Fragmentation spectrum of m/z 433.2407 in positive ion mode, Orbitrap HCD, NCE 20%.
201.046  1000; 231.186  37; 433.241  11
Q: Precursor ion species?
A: [M+H]+
Q: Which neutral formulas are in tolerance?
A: C28H33ClN2 (+0.5 ppm), C26H32N4S (-3.1 ppm), C15H37N4O8P (-3.4 ppm); 52 CHNOPSFCl formulas within 5 ppm
Q: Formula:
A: C28H33ClN2
Q: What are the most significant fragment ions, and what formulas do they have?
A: 231.186 C15H23N2+, 201.046 C13H10Cl+
Q: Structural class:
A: Diphenylmethanes
Q: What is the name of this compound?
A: Buclizine
Q: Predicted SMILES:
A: c1ccc(C(c2ccc(Cl)cc2)N2CCN(Cc3ccc(C(C)(C)C)cc3)CC2)cc1
